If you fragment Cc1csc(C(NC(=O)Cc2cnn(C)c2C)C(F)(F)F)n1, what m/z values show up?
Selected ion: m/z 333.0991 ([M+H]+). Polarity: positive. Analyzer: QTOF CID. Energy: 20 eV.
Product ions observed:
big peaks: [109.0764, 333.0997]
mid-size peaks: [137.0715, 197.0361, 313.0928]
small peaks: [180.0097]
